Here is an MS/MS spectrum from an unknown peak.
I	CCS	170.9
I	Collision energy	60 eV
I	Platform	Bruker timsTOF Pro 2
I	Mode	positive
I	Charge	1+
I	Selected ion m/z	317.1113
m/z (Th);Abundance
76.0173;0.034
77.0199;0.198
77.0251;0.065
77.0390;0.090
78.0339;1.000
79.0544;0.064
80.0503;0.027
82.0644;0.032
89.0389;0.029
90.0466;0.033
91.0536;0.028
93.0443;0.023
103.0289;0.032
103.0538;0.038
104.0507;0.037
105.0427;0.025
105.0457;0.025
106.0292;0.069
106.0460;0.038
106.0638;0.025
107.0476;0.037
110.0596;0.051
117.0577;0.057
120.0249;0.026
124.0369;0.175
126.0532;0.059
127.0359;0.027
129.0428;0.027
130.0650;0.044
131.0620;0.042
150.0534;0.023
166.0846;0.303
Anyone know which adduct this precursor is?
[M+H]+
Exercise: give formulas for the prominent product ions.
166.0846 C7H11F3N+; 78.0339 C5H4N+; 77.0199 C3H3F2+
What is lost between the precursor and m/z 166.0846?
C7H5NO3
Which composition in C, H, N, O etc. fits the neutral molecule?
C14H15F3N2O3
In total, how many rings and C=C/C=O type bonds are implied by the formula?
7
Compound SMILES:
O=C(O)c1ccc(C(=O)N(CCC(F)(F)F)CC2CC2)cn1
